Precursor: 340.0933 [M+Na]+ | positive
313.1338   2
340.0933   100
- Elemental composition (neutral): C12H19N3O5S
- MS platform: Orbitrap ID-X
- Energy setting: merged NCE 20/45/60
